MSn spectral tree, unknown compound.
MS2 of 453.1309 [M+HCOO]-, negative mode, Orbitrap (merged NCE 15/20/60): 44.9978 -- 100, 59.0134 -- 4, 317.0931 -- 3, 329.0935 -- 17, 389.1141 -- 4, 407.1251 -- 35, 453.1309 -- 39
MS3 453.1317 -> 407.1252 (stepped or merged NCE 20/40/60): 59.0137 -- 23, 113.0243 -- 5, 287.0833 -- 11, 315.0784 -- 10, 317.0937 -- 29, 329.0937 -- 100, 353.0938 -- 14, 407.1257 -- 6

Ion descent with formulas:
C22H26ClO8- -(CH2O2)-> C21H24ClO6-
Best-fit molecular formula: C21H25ClO6. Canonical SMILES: CCOc1ccc(Cc2cc(C3OC(CO)C(O)C(O)C3O)ccc2Cl)cc1. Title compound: Dapagliflozin.
